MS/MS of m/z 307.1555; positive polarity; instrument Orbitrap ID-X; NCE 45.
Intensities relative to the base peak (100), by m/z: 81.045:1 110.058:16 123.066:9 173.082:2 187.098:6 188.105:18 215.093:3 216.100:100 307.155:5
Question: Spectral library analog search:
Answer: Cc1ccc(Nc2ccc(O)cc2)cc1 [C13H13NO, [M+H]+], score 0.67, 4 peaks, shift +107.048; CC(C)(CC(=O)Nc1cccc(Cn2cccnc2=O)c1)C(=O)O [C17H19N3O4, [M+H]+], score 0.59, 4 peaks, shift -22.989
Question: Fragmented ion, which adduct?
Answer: [M+H]+
Question: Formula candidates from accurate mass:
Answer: C18H18N4O (+0.5 ppm), C10H22N6O3S (+2.7 ppm), C15H19FN4O2 (-3.2 ppm), C13H18F4N4 (+4.8 ppm); 14 CHNOPSFCl formulas within 5 ppm
Question: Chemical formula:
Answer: C18H18N4O
Question: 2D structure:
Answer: Nc1ncc(Cc2ccc(OCc3ccccc3)cc2)c(N)n1
